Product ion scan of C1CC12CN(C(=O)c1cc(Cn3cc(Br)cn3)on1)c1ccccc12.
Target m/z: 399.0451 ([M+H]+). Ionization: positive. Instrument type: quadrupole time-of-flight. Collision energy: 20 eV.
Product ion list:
dominant (30-100%): 144.081, 172.076, 399.046 | intermediate (5-30%): 130.066, 154.066, 197.108, 225.103, 253.098, 381.036 | minor (0-5%): 207.092, 211.087, 213.103, 227.977, 235.088, 250.085, 369.036
